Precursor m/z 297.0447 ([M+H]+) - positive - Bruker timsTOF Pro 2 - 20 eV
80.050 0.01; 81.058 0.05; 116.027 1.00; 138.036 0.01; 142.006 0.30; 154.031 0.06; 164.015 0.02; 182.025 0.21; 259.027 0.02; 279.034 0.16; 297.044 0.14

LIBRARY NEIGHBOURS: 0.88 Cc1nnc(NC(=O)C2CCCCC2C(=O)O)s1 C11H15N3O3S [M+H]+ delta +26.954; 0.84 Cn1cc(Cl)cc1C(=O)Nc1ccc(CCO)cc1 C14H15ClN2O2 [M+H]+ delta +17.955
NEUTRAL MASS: 296.0364
FORMULA: C13H10ClFN2O3
NEUTRAL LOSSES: H2O (water) to 279.034
SMILES: c1cc(F)c(NC(=O)c2cc(Cl)cn2C)cc1C(=O)O
NAME: 3-(4-chloro-1-methyl-1H-pyrrole-2-amido)-4-fluorobenzoic acid
